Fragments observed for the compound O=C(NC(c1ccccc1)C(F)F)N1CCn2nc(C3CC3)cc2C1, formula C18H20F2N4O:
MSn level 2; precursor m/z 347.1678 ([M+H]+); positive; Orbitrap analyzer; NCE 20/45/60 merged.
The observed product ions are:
- 30-100%: 347.1671 [C18H21F2N4O+],164.1181 [C9H14N3+],121.0757 [C7H9N2+],109.0757 [C6H9N2+],56.0492 [C3H6N+]
- 5-30%: 95.0488,91.0539 [C7H7+],135.0915 [C8H11N2+],139.0864,97.0757,81.0444 [C4H5N2+],107.0601 [C6H7N2+],141.0508 [C8H7F2+],105.0444 [C6H5N2+]
- 0-5%: 77.0383 [C6H5+],190.0974 [C10H12N3O+],44.0493 [C2H6N+],162.1025 [C9H12N3+],80.0492,125.0707
